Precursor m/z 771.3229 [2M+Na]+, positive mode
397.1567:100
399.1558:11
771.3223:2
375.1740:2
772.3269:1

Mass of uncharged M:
374.1664
Identify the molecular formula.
C20H26N2O3S
Which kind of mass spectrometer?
Bruker timsTOF Pro 2
Collision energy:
20/40/60 eV combined
CCS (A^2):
277.6
